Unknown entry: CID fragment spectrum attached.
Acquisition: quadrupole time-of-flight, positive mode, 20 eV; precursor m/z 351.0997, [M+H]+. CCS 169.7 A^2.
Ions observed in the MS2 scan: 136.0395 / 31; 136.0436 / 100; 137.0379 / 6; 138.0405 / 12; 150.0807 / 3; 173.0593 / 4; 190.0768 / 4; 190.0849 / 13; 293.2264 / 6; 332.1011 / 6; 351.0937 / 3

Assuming [M+H]+, subtracting the adduct gives 351.0997 - 1.0073 = 350.0924 Da for the neutral.
formula_candidates=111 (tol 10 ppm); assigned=C14H17F3N2O3S; error=+3.5 ppm; rdbe=6
How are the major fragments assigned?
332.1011 C14H18F2N2O3S+, loss of F
190.0849 C9H11F3N+, loss of C5H7NO3S
137.0379 C3H9N2O2S+, loss of C11H9F3O
136.0436 C4H10NO2S+, loss of C10H8F3NO
ID: O=C(NC1CCS(=O)(=O)C1)NC(Cc1ccccc1)C(F)(F)F  FORMULA: C14H17F3N2O3S
